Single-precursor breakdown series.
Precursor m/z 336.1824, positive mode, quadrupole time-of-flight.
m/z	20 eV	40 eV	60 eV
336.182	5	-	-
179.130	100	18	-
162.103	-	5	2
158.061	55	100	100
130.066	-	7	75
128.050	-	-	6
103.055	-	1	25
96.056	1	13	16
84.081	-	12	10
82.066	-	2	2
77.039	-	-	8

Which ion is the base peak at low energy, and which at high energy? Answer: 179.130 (C9H15N4+) and 158.061 (C10H8NO+), respectively.
- What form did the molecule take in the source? [M+H]+
- Which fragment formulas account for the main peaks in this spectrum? 179.130 C9H15N4+, 158.061 C10H8NO+, 130.066 C9H8N+, 96.056 C4H6N3+, 84.081 C5H10N+
- Which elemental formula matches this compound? C19H21N5O
- Best-matching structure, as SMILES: Cc1[nH]c2ccccc2c1C(=O)N1CCC(Nc2cccnn2)CC1
- Common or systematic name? N-[1-(2-methyl-1H-indole-3-carbonyl)piperidin-4-yl]pyridazin-3-amine
